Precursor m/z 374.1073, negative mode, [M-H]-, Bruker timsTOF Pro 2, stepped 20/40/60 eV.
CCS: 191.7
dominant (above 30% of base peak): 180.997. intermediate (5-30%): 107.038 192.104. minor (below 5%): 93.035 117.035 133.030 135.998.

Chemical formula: C19H21NO5S. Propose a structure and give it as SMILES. CS(=O)(=O)c1ccccc1C(=O)Nc1cccc(OCC2CCCO2)c1. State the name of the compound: 2-methanesulfonyl-N-{3-[(oxolan-2-yl)methoxy]phenyl}benzamide.
